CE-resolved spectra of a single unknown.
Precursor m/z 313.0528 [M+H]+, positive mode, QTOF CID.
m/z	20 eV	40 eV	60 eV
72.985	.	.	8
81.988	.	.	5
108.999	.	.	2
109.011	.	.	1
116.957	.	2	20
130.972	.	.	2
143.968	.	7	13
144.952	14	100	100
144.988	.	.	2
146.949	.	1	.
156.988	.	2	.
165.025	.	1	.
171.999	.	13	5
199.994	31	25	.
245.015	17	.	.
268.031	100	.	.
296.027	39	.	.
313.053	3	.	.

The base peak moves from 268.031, C11H11ClN3OS+, at the lowest energy to 144.952, C5H2ClOS+, at the highest.
1. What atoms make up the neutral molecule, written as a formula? C12H13ClN4O2S
2. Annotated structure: CC(Cn1cccn1)(NC(=O)c1cscc1Cl)C(N)=O
